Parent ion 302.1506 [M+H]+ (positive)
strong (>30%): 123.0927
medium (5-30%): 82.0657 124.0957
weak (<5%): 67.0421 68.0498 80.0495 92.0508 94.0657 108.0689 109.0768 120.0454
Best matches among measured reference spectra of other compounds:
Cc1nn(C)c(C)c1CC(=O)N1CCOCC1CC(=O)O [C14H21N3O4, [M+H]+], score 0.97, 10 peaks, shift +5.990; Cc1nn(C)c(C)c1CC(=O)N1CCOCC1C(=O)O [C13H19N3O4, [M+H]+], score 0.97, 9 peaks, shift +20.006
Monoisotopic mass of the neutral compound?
301.1426
Formulas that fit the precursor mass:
C16H19N3O3 (+2.3 ppm), C14H21F2N3S (+3.0 ppm), C14H24NO4P (-3.2 ppm), C8H23N5O5S (+4.4 ppm), C11H19F4N3O2 (+6.6 ppm); 30 CHNOPSFCl formulas within 10 ppm
Chemical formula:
C16H19N3O3
Anyone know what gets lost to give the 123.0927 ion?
C9H9NO3
IHD?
9
Tentative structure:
COC(=O)c1ccccc1NC(=O)Cc1c(C)nn(C)c1C
Which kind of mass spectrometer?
Bruker timsTOF Pro 2
Which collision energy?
60 eV
CCS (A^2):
176.6
